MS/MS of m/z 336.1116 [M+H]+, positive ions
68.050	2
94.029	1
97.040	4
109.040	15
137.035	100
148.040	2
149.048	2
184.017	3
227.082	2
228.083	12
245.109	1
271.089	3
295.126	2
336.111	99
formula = C16H18ClN3O3
fragments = 137.035 C6H5N2O2+; 109.040 C5H5N2O+; 97.040 C4H5N2O+
groups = amide; benzene ring; pyrimidine; aryl chloride
name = N-[3-chloro-4-(2-methylpropoxy)phenyl]-2-(2-oxo-1,2-dihydropyrimidin-1-yl)acetamide
smiles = CC(C)COc1ccc(NC(=O)Cn2cccnc2=O)cc1Cl
instrument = Bruker timsTOF Pro 2
collision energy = 20 eV
ccs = 189.4
